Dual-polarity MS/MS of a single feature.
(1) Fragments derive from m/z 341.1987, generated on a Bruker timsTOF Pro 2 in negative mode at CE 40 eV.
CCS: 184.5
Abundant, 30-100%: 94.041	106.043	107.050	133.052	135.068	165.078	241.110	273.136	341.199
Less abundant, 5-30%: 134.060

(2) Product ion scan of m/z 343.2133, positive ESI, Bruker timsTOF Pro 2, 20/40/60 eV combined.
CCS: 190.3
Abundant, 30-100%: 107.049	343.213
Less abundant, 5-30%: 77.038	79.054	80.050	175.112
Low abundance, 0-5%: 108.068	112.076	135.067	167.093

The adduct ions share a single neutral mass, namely 342.2060 from 341.1987 as [M-H]-, 342.2060 from 343.2133 as [M+H]+.
Question: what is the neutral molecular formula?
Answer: C19H26N4O2
Question: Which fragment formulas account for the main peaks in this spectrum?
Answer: from the [M-H]- precursor, 273.136 C14H17N4O2-, 165.078 C7H9N4O-, 135.068 C6H7N4-, 133.052 C6H5N4-, 94.041 C4H4N3-
Question: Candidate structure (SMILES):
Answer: COC1CN(Cc2cccc(OC3CCCC3)c2)CC1c1c[nH]nn1
